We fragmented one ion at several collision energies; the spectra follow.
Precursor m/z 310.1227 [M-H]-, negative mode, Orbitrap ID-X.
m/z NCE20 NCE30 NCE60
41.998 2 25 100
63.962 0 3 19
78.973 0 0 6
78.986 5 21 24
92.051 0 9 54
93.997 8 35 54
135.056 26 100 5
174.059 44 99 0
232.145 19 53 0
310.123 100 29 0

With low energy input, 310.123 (C14H20N3O3S-) is the prominent product ion; with high energy input, 41.998 (CNO-) is.
Question: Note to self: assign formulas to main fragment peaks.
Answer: 232.145 C13H18N3O-; 174.059 C7H12NO2S-; 135.056 C7H7N2O-; 93.997 CH4NO2S-; 92.051 C6H6N-; 78.986 CH3O2S-; 63.962 O2S-; 41.998 CNO-
Question: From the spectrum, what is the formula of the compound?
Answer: C14H21N3O3S
Question: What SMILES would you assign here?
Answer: Cc1ncccc1C(=O)NCC1CCN(S(C)(=O)=O)CC1
